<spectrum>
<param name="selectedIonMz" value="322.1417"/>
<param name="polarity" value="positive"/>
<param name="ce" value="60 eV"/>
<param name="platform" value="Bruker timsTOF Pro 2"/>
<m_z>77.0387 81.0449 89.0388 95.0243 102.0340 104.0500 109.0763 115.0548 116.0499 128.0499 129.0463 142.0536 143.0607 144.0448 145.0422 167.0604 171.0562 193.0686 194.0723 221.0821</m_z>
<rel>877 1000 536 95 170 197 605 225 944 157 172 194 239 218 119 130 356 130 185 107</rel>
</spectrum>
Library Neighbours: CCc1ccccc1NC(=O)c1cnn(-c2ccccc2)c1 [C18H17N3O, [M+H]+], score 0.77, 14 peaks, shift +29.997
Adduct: [M+H]+
Candidate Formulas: C13H24FN3OS2 (-0.2 ppm), C16H15N7O (+1.9 ppm), C18H21F2NS (-5.8 ppm), C13H21F2N3O2S (+6.8 ppm), C11H21FN5O3P (-6.8 ppm); 41 CHNOPSFCl formulas within 10 ppm
Formula: C16H15N7O
Fragments: 109.0763 C6H9N2+, 81.0449 C4H5N2+, 77.0387 C6H5+
Groups: benzene ring; imidazole; pyrazole
Smiles: CCn1ccnc1Cn1nnc2c(cnn2-c2ccccc2)c1=O
